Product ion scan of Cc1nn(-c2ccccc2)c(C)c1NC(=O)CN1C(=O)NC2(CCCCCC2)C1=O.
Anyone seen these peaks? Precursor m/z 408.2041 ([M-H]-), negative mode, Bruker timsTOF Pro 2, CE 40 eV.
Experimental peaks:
mass 130.0540, abundance 31
mass 150.0929, abundance 41
mass 152.1084, abundance 111
mass 178.0881, abundance 296
mass 181.0987, abundance 999
mass 186.1036, abundance 173
mass 195.1144, abundance 753
mass 241.1092, abundance 687
mass 242.0933, abundance 23
mass 243.1254, abundance 516
mass 269.1040, abundance 277
mass 337.1988, abundance 39
mass 365.1990, abundance 915
mass 366.1977, abundance 42
mass 366.2068, abundance 56
mass 408.2043, abundance 744
